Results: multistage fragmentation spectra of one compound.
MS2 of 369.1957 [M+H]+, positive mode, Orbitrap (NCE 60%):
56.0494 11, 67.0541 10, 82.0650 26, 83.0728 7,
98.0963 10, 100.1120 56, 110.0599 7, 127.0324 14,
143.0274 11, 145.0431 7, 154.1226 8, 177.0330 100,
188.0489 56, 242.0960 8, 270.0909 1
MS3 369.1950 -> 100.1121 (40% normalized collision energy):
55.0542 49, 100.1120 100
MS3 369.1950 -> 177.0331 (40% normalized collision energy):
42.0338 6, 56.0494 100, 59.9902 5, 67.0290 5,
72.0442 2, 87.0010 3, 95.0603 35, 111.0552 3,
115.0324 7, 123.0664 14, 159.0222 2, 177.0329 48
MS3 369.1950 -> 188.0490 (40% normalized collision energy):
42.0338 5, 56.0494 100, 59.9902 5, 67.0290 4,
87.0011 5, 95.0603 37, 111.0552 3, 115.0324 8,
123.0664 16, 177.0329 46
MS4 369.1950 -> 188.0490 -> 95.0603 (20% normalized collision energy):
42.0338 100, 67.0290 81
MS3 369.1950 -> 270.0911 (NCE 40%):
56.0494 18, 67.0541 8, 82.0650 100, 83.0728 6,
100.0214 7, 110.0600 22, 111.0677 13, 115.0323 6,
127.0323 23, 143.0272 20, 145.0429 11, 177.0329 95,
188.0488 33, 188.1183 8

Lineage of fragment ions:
C17H29N4O3S+ -(C11H15N3O3S)-> C6H14N+
C17H29N4O3S+ -(C11H19NO)-> C6H10N3O2S+ -(CH3NO2S)-> C5H7N2+
C17H29N4O3S+ -(C6H13N)-> C11H16N3O3S+
FORMULA: C17H28N4O3S
SMILES: CCn1cnc(S(=O)(=O)N2CCC(C(=O)N3CCC(C)CC3)CC2)c1
